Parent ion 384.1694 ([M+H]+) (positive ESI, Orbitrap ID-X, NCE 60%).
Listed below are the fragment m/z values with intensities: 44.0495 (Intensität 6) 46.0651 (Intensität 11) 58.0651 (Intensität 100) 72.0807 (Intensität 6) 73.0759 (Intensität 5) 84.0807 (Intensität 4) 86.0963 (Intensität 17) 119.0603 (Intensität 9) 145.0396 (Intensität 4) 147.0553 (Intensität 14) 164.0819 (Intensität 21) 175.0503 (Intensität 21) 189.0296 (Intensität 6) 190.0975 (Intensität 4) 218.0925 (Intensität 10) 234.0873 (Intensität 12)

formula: C16H25N5O4S
smiles: c1(-c2cc(S(=O)(=O)NCCCN(C)C)c(C)o2)[nH]ncc1C(=O)N(C)C
name: 5-(4-{[3-(DIMETHYLAMINO)PROPYL]SULFAMOYL}-5-METHYLFURAN-2-YL)-N,N-DIMETHYL-1H-PYRAZOLE-4-CARBOXAMIDE
